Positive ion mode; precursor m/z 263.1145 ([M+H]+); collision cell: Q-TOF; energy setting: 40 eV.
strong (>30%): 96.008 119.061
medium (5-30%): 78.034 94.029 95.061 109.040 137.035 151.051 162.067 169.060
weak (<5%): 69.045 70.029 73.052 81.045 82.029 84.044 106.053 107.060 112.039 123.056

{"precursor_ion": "C12H15N4O3+", "formula": "C12H14N4O3", "smiles": "COC1CC(c2ncc[nH]2)N(C(=O)c2ccon2)C1"}
